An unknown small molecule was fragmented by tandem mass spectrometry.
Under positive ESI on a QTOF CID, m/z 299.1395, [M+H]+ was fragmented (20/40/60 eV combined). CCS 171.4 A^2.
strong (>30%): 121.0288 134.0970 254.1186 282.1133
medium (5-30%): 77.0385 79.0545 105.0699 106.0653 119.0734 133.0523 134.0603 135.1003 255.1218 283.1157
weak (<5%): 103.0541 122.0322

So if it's [M+H]+, the molecule itself is 299.1395 - 1.0073 = 298.1322 Da.
Exam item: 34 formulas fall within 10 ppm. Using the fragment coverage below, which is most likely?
C10H18N8OS -0.7 ppm, 80%
C17H18N2O3 +1.6 ppm, 90%
C14H19FN2O4 -2.2 ppm, 91%
C12H19ClN6O +4.5 ppm, 90%
C11H19N6O2P +5.1 ppm, 75%
Tie-break: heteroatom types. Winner C17H18N2O3 (+1.6 ppm, RDBE 10); runner-up C14H19FN2O4 needs more element kinds.
Fragment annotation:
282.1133 C17H16NO3+, loss of ammonia (H3N)
254.1186 C16H16NO2+, loss of formamide (or NH3 + CO) (CH3NO)
134.0970 C9H12N+, loss of C8H7NO3
121.0288 C7H5O2+, loss of C10H14N2O
106.0653 C7H8N+, loss of C10H11NO3
Which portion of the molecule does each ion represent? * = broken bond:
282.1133 *C(=O)c1ccccc1OCC(=O)Nc1cccc(CC)c1
254.1186 *c1ccccc1OCC(=O)Nc1cccc(CC)c1
121.0288 *Oc1ccccc1C(*)=O
106.0653 *Cc1cccc(N*)c1
Solution: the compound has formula C17H18N2O3 and SMILES CCc1cccc(NC(=O)COc2ccccc2C(N)=O)c1.
